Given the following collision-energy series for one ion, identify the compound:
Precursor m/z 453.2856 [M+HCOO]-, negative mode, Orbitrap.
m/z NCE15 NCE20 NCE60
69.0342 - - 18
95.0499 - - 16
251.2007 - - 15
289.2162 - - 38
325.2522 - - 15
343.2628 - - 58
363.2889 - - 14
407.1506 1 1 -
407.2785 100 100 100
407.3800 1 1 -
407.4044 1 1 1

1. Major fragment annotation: 407.2785 C24H39O5-; 363.2889 C23H39O3-; 343.2628 C23H35O2-; 325.2522 C23H33O-; 289.2162 C19H29O2-; 251.2007 C16H27O2-; 95.0499 C6H7O-; 69.0342 C4H5O-
2. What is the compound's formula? C24H40O5
3. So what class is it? Bile acids, alcohols and derivatives
4. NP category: Terpenoids / Steroids / Cholane steroids
5. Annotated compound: cholic acid
6. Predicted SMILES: CC(CCC(=O)O)C1CCC2C3C(O)CC4CC(O)CCC4(C)C3CC(O)C12C
